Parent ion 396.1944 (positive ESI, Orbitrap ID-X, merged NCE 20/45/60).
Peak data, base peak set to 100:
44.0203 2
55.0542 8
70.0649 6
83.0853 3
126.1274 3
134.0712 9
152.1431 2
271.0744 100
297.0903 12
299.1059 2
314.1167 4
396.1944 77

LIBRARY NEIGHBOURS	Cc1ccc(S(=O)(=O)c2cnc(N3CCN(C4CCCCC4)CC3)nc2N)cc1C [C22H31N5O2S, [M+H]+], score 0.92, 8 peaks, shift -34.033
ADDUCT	[M+H]+
FORMULA	C22H26ClN5
RDBE	12
SMILES	C1CCCC(N2CCN(c3nccn4nc(-c5ccc(Cl)cc5)cc34)CC2)C1
